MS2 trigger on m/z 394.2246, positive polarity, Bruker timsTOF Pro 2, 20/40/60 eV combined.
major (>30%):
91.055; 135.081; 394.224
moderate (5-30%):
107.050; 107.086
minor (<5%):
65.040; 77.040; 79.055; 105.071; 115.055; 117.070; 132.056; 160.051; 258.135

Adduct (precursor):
[M+H]+
Exact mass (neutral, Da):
393.2165
Which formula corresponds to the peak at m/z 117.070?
C9H9+
What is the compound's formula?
C22H27N5O2
How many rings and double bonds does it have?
12
Q: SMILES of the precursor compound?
CCOc1ccccc1CN1CCN(C(=O)c2ccnc3c2ncn3C)C(C)C1
